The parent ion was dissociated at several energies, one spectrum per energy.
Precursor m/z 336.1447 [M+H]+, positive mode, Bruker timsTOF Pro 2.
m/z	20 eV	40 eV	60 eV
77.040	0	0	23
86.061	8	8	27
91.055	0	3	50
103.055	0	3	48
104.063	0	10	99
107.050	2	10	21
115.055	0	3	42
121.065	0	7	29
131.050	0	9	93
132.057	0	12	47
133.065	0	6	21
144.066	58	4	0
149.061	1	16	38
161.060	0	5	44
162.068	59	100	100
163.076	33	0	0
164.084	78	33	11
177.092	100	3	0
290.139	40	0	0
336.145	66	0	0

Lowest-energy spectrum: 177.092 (C11H13O2+) on top. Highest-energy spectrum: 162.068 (C10H10O2+) on top.
Key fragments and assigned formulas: 290.139 C16H20NO4+; 177.092 C11H13O2+; 164.084 C10H12O2+; 163.076 C10H11O2+; 162.068 C10H10O2+; 161.060 C10H9O2+; 149.061 C9H9O2+; 144.066 C6H10NO3+
Best-fit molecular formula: C17H21NO6
Elucidated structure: CC=Cc1ccc(OCC(=O)N2CCOCC2C(=O)O)c(OC)c1
